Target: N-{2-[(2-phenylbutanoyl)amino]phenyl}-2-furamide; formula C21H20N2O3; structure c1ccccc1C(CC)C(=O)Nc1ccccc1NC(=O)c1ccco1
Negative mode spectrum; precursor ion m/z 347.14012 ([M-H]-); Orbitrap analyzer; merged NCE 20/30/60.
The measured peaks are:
above 30% of base peak at m/z 133.03997,201.06590,347.13912.
5-30% at m/z 67.01836,227.04530.
below 5% at m/z 183.05549.
